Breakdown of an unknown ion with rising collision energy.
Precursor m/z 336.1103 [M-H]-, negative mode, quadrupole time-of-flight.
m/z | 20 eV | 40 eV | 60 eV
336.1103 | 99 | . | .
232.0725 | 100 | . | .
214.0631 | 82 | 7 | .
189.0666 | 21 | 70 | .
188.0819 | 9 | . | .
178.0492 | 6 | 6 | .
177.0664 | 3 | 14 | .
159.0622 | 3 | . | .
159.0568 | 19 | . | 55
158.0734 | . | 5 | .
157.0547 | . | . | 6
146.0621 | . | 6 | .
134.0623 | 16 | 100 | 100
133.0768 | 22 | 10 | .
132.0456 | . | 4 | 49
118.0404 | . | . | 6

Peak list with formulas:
159.0568 C9H7N2O-; 134.0623 C8H8NO-; 133.0768 C8H9N2-; 132.0456 C8H6NO-
Suggest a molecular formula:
C17H15N5O3
Which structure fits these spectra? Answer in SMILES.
O=C(NCc1nc(-c2ccncc2)no1)c1cc2c([nH]c1=O)CCC2
